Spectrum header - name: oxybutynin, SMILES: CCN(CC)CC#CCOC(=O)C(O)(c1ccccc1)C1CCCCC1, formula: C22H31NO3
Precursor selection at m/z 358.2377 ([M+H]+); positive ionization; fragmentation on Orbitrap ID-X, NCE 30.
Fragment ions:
358.2376:36[C22H32NO3+] 189.1271:16[C13H17O+] 171.1164:11[C13H15+] 142.1222:80[C8H16NO+] 124.1116:100[C8H14N+] 122.0960:9[C8H12N+] 109.0882:9[C7H11N+] 105.0330:30[C7H5O+] 97.0279:38[C5H5O2+] 96.0803:29[C6H10N+] 94.0647:11[C6H8N+] 82.0647:31[C5H8N+] 81.0694:9[C6H9+] 79.0538:12[C6H7+] 72.0804:30[C4H10N+] 69.0331:9[C4H5O+] 68.0491:14[C4H6N+] 56.0492:11[C3H6N+] 55.0539:12[C4H7+] 54.0335:35[C3H4N+]
